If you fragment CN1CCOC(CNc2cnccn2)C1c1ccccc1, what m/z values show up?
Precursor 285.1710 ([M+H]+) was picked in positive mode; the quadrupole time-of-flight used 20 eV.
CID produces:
small peaks, <5%: 254.1294. mid-size peaks, 5-30%: 108.0563	210.1033. big peaks, >30%: 178.1235	190.1234	285.1712.
